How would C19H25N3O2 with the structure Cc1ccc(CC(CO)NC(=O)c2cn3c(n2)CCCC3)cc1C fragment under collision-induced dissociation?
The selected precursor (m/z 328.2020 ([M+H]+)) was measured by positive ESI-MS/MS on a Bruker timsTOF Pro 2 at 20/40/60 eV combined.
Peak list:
m/z (Th): 328.2026 310.1917 167.0823 166.0984 149.0713 121.0764 119.0863 107.0244
Relative intensity: 43 7 18 2 100 3 9 10
label: [C19H26N3O2+] [C19H24N3O+] - [C8H12N3O+] [C8H9N2O+] [C7H9N2+] [C9H11+] [C5H3N2O+]
